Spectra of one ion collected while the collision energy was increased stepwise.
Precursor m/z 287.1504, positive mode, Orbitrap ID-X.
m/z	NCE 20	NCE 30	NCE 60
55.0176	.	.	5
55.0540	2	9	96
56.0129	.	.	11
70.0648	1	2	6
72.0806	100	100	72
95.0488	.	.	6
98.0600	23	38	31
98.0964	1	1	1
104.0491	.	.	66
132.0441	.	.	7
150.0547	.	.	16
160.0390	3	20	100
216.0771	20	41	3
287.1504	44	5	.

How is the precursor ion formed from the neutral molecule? [M+H]+. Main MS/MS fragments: 216.0771 C11H10N3O2+; 104.0491 C7H6N+; 98.0600 C5H8NO+; 72.0806 C4H10N+; 56.0129 C2H2NO+; 55.0540 C4H7+. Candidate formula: C15H18N4O2. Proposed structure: Cc1noc(-c2ccc(C)c(NC(=O)N3CCCC3)c2)n1.
